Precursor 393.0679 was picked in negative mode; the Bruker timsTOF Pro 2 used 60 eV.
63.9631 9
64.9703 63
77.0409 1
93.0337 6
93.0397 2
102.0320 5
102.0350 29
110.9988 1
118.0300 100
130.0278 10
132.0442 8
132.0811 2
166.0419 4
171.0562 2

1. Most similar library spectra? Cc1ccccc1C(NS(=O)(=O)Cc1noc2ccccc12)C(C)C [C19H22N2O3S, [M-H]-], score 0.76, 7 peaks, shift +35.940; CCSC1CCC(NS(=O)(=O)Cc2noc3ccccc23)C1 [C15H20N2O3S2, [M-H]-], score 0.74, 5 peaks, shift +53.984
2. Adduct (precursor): [M-H]-
3. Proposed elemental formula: C18H19ClN2O4S
4. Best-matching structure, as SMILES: O=S(=O)(Cc1noc2ccccc12)N(CCCO)Cc1cccc(Cl)c1
